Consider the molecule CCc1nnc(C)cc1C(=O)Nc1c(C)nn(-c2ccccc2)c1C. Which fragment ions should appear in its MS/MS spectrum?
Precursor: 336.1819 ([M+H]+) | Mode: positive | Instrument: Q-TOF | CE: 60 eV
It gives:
121.0767 | 100
118.0660 | 93
77.0391 | 58
108.0688 | 50
123.0922 | 17
91.0546 | 16
145.0775 | 14
130.0657 | 12
